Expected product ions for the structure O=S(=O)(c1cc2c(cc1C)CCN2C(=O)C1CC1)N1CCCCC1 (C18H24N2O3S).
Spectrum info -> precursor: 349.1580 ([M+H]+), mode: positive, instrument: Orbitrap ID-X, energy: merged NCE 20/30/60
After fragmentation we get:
56.0492 / 0.030 "C3H6N+"
69.0331 / 0.327 "C4H5O+"
84.0805 / 0.472 "C5H10N+"
117.0569 / 0.039
132.0805 / 0.917 "C9H10N+"
133.0883 / 0.033 "C9H11N+"
200.1069 / 0.369 "C13H14NO+"
201.1146 / 0.035 "C13H15NO+"
218.1175 / 0.703
228.1132 / 0.038
282.0799 / 0.037
349.1574 / 1.000 "C18H25N2O3S+"
